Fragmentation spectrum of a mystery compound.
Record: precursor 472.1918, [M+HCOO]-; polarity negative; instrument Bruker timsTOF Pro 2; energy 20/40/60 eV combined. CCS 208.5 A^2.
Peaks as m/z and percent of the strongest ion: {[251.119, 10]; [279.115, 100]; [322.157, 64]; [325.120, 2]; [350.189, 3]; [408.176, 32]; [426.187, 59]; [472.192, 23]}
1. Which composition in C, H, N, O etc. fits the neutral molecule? C23H29N3O3S
2. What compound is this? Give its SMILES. Cc1ccc(CNC(=O)c2cccc(CNC(=O)N3CCS(=O)CC(C)C3)c2)cc1
